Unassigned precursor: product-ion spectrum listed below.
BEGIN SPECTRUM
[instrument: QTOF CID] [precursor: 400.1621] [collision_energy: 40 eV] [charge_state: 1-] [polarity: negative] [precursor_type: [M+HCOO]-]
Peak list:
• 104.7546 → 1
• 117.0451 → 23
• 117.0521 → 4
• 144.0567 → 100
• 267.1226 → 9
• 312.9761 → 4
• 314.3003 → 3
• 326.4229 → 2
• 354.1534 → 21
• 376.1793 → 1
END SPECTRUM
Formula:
C18H21N5O3
Structure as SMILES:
c1(-n2cnc(C(=O)N3CC4COCCC4(C(=O)NC)C3)n2)ccccc1
